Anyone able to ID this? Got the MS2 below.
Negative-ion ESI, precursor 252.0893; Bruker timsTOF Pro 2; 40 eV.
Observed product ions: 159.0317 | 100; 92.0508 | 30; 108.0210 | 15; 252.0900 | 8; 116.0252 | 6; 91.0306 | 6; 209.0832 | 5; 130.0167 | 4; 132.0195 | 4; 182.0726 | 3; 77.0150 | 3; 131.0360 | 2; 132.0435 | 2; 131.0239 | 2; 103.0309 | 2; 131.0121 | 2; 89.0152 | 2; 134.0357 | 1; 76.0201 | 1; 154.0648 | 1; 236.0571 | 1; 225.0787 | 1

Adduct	[M-H]-
Neutral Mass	253.0964
Precursor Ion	C13H10N5O-
Fragments	159.0317 C7H3N4O-; 116.0252 C6H2N3-; 92.0508 C6H6N-; 91.0306 C5H3N2-
Formula	C13H11N5O
Rdbe	11
Groups	amide, pyridine
Smiles	Cc1cncc(C(=O)Nc2ccc3nncn3c2)c1
